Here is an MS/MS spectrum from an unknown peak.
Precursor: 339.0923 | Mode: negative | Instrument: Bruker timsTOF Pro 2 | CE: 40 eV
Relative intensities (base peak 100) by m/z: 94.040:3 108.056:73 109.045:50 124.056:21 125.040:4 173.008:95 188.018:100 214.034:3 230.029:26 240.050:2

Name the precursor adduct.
[M-H]-
Suggest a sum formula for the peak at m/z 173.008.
C7H6FO2S-
Lost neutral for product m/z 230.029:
C5H7N3
Molecular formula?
C14H17FN4O3S
Structure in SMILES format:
Cc1ccc(S(=O)(=O)NCC2CCC(c3ncn[nH]3)O2)cc1F
